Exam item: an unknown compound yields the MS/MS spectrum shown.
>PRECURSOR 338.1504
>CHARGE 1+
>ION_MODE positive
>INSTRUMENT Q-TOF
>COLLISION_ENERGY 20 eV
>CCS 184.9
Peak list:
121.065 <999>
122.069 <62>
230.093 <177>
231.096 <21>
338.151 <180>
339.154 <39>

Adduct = [M+H]+
Neutral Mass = 337.1426
Fragments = 230.093 C12H12N3O2+; 121.065 C8H9O+
Diagnostic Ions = 121.065 = methoxybenzyl
Formula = C19H19N3O3
Rdbe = 12
Smiles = COc1ccc(CNc2nccn(-c3ccc(OC)cc3)c2=O)cc1
